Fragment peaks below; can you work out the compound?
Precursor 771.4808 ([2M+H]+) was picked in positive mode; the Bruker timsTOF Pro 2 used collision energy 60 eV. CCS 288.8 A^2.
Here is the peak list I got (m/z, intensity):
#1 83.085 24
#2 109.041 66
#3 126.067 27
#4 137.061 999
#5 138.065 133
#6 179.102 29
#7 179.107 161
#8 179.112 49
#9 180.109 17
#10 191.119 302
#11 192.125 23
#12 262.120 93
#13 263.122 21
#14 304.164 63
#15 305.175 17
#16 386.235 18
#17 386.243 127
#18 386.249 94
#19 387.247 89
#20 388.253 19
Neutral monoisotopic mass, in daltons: 385.2365. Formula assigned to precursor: C44H63N6O6+. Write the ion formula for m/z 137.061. C8H9O2+. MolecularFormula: C22H31N3O3. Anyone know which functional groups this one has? amide, methoxy, benzene ring, pyrazole. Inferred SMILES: COc1cc(CNC(=O)c2cnn(C3CCCCC3)c2C)ccc1OC(C)C.
